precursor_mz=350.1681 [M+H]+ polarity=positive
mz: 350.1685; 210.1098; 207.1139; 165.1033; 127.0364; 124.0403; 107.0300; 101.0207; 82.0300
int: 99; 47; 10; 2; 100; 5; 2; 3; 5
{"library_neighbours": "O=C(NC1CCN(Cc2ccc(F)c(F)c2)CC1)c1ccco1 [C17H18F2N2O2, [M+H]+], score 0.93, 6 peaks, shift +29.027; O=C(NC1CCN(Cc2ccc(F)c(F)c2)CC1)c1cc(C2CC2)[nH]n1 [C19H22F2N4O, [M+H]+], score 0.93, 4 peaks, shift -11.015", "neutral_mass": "349.1602", "formula": "C18H21F2N3O2", "fragments": "210.1098 C12H14F2N+; 207.1139 C11H15N2O2+; 127.0364 C7H5F2+; 124.0403 C6H6NO2+", "smiles": "Cc1noc(C)c1C(=O)NC1CCCN(Cc2c(F)cccc2F)C1", "instrument": "Bruker timsTOF Pro 2", "collision_energy": "stepped 20/40/60 eV", "ccs": "184.3"}
